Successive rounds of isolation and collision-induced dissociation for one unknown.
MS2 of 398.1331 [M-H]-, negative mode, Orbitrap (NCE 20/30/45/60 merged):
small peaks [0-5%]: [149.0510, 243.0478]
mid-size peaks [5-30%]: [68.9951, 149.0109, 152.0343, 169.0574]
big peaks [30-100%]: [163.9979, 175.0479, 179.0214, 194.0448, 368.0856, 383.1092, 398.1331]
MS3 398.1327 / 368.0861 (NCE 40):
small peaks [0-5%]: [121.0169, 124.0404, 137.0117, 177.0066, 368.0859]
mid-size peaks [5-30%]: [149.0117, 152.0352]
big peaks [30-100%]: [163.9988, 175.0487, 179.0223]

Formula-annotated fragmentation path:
C18H19F3N3O4-, minus C2H6 gives C16H13F3N3O4-
- From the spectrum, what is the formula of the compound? C18H20F3N3O4
- Suggested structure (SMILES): COc1cc(NC(=O)Cn2nc(C(F)(F)F)c3c2CCC3)cc(OC)c1OC
